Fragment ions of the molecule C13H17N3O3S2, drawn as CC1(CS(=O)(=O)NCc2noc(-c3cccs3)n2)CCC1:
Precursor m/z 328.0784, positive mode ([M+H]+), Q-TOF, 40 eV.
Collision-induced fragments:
Faint at m/z 110.006 / 135.015.
Moderate at m/z 165.013 [C7H5N2OS+] / 181.985 / 182.039 [C7H8N3OS+] / 227.989 [C7H6N3O2S2+].
Intense at m/z 83.086 [C6H11+] / 110.991 [C5H3OS+].
CCS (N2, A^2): 173.8
